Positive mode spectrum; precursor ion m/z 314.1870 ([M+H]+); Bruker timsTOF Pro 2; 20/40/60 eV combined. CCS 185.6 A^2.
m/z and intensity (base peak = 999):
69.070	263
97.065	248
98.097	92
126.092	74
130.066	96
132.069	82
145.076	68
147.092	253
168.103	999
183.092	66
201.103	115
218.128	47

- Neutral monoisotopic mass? 313.1790
- Precursor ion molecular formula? C18H24N3O2+
- Peak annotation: 201.103 C12H13N2O+, 168.103 C9H14NO2+, 147.092 C9H11N2+, 97.065 C6H9O+, 69.070 C5H9+
- State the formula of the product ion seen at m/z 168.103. C9H14NO2+
- Assign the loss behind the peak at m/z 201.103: C6H11NO
- Which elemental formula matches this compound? C18H23N3O2
- Rings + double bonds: 9
- Please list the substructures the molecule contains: amide; benzene ring; indole
- Best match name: 3-(cyclopentylformamido)-N-(2-methyl-1H-indol-5-yl)propanamide
- Enter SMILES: Cc1cc2cc(NC(=O)CCNC(=O)C3CCCC3)ccc2[nH]1
